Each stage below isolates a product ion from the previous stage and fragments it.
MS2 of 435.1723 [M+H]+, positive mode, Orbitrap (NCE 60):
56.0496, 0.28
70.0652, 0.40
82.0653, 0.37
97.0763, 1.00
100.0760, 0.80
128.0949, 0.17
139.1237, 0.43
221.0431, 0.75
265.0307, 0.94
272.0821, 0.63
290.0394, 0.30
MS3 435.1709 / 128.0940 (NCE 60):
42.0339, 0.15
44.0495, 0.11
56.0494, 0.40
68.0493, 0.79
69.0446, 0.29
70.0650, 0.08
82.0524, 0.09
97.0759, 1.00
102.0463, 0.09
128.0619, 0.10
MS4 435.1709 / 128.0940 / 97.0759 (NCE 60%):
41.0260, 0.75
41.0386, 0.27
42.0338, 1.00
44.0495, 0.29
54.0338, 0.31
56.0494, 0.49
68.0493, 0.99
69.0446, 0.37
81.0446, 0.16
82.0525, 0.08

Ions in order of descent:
C23H26F3N2OS+, minus C17H14F3S gives C6H12N2O+, minus CH3O gives C5H9N2+
{"formula": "C23H25F3N2OS", "smiles": "OCCN1CCN(CCC=C2c3ccccc3Sc3ccc(C(F)(F)F)cc32)CC1", "name": "Flupenthixol"}
